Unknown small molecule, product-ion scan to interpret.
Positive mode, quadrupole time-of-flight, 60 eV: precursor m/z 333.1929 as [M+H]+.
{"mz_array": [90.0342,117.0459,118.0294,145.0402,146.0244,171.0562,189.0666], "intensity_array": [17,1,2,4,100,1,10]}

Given [M+H]+, one obtains M = 333.1929 - 1.0073 = 332.1856 Da.
Searched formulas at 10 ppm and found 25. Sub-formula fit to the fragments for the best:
C10H24N10OS +0.3 ppm, 94%
C14H25FN4O4 -1.1 ppm, 85%
C9H26ClFN8O2 +1.5 ppm, 84%
C17H24N4O3 +2.4 ppm, 100%
C12H25ClN8O +4.9 ppm, 82%
C17H24N4O3 accounts for the largest share of fragment intensity and is selected (+2.4 ppm, RDBE 8).
Taking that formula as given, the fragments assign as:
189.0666 C10H9N2O2+, loss of C7H16N2O
145.0402 C8H5N2O+, loss of C9H20N2O2
Fragmentation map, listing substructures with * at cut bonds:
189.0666 *c1nc2ccccc2c(=O)n1CCO
145.0402 *c1nc2ccccc2c(=O)n1*
We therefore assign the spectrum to CCN(CC)C(=O)CN(C)c1nc2ccccc2c(=O)n1CCO, a compound of formula C17H24N4O3.
